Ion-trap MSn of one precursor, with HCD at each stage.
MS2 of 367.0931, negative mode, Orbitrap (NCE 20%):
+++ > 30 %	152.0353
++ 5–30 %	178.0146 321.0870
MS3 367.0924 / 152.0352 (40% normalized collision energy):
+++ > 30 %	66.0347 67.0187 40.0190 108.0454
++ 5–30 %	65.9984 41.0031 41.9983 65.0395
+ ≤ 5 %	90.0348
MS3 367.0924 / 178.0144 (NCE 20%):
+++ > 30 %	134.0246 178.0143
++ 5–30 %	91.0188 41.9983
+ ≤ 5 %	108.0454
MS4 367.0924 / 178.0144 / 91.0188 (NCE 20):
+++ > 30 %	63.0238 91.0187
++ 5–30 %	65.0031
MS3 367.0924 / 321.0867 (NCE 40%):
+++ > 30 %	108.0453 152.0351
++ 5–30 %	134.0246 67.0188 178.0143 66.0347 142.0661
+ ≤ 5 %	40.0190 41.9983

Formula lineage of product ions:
C19H15N2O6-, minus C12H9NO3 gives C7H6NO3-
C19H15N2O6-, minus C11H11NO2 gives C8H4NO4-, minus C2HNO3 gives C6H3O-
C19H15N2O6-, minus CH2O2 gives C18H13N2O4-
{"adduct": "[M+HCOO]-", "formula": "C18H14N2O4", "smiles": "O=C(Nc1cc(O)cc(C(=O)O)c1)Nc1ccc2ccccc2c1", "name": "FzM1.8"}
